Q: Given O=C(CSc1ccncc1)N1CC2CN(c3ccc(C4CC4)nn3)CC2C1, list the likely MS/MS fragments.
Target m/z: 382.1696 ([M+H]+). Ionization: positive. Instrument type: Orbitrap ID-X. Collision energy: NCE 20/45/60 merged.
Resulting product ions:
382.169 / 999; 231.161 / 597; 152.016 / 207; 229.145 / 177; 124.022 / 139; 148.087 / 93; 186.103 / 79; 91.054 / 75
162.103 / 61; 121.076 / 53; 136.087 / 51; 94.065 / 45; 257.140 / 40; 188.118 / 33; 80.049 / 33; 172.087 / 29
82.065 / 25; 44.050 / 23; 200.118 / 20
